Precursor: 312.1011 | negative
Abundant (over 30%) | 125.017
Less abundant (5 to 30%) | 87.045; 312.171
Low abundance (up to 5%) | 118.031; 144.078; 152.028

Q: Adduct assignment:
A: [M-H]-
Q: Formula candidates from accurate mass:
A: C15H20ClNO4 (+0.9 ppm), C9H15N9O2S (+4.6 ppm), C8H16F5N3O4 (+7.3 ppm), C16H18F3NS (-9.0 ppm); 45 CHNOPSFCl formulas within 10 ppm
Q: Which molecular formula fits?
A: C15H20ClNO4
Q: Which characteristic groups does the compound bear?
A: carboxylic acid, methoxy, tertiary amine, benzene ring, morpholine, aryl chloride
Q: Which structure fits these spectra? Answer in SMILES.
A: N1(Cc2c(Cl)cccc2C(=O)O)CCOC(C)(COC)C1
Q: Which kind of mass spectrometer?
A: Bruker timsTOF Pro 2
Q: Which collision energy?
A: 40 eV
Q: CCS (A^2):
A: 179.1
